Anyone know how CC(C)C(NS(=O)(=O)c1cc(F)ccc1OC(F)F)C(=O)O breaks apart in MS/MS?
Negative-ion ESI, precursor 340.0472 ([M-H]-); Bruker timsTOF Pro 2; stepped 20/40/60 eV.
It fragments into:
30-100%	111.025 [C6H4FO-] / 189.998 [C6H5FNO3S-] / 224.984 [C7H4F3O3S-] / 239.995 [C7H5F3NO3S-] / 340.048 [C12H13F3NO5S-]
5-30%	161.022 [C7H4F3O-] / 171.987 [C6H3FNO2S-] / 290.051 [C11H13FNO5S-]
0-5%	124.020 / 174.987 [C6H4FO3S-] / 182.098 / 244.046
CCS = 161.9
